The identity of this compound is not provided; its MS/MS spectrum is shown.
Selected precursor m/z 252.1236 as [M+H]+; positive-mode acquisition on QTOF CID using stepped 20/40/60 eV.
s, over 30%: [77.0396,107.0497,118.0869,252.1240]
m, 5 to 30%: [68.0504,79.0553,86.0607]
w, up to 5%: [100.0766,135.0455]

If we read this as [M+H]+, the neutral should be 252.1236 - 1.0073 = 251.1163 Da.
Even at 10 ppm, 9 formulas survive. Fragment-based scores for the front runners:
C13H17NO4 +2.3 ppm, 100%
C10H18FNO5 -2.3 ppm, 69%
C11H14FN5O -7.6 ppm, 63%
C13H17NO4 was retained as the molecular formula: +2.3 ppm, RDBE 6, best fragment agreement.
Fragments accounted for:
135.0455 C8H7O2+, loss of C5H11NO2
118.0869 C5H12NO2+, loss of C8H6O2
107.0497 C7H7O+, loss of C6H11NO3
86.0607 C4H8NO+, loss of C9H10O3
79.0553 C6H7+, loss of C7H11NO4
77.0396 C6H5+, loss of C7H13NO4; phenyl
68.0504 C4H6N+, loss of C9H12O4
Likely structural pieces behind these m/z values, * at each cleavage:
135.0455 *C(=O)Cc1ccccc1O
118.0869 *N1CC(O)C(OC)C1
107.0497 *Cc1ccccc1O
86.0607 *C1CN(*)CC1O
We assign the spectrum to rac-1-[(3R,4R)-3-hydroxy-4-methoxypyrrolidin-1-yl]-2-(2-hydroxyphenyl)ethan-1-one, formula C13H17NO4, SMILES COC1CN(C(=O)Cc2ccccc2O)CC1O.
